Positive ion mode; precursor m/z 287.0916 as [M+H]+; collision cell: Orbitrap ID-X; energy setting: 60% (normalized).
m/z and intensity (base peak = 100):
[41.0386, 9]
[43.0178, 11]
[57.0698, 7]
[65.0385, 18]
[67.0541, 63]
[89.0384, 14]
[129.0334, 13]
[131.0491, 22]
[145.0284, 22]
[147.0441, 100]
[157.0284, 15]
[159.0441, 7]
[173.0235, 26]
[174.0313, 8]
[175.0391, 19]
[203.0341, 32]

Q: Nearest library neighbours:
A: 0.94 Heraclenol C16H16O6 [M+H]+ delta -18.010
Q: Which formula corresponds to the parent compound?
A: C16H14O5
Q: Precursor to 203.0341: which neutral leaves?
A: C5H8O
Q: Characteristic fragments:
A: 57.0698 = butyl cation
Q: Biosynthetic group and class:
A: Shikimates and Phenylpropanoids / Coumarins
Q: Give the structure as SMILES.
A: CC1(C)OC1COc1c2occc2cc2ccc(=O)oc12
Q: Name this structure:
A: Heraclenin
